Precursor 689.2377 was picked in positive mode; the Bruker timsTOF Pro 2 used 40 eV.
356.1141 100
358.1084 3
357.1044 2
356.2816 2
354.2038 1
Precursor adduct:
[2M+Na]+
Which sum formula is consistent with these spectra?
C17H20ClN3O2
Which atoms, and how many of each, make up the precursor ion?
C34H40Cl2N6NaO4+
In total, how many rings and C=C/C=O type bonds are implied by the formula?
9
